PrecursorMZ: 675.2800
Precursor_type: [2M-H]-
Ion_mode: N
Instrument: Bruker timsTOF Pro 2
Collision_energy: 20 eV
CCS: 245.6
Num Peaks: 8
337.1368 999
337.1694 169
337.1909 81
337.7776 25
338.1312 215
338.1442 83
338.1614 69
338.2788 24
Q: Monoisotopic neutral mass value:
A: 338.1442
Q: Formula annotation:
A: C17H20F2N2O3
Q: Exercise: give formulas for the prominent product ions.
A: 337.1368 C17H19F2N2O3-
Q: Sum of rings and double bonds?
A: 8
